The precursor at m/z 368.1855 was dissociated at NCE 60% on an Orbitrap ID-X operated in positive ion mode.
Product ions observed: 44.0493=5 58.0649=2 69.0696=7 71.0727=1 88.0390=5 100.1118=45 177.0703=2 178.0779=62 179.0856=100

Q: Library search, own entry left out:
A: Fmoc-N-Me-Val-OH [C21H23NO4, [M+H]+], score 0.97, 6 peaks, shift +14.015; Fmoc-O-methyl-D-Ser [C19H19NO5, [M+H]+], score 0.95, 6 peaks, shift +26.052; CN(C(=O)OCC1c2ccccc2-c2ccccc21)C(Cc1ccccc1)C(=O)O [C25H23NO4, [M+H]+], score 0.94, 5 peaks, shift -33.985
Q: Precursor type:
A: [M+H]+
Q: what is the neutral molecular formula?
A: C22H25NO4
Q: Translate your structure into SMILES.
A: CCC(C)C(C(=O)O)N(C)C(=O)OCC1c2ccccc2-c2ccccc21
Q: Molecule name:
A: Fmoc-N-Me-Ile-OH
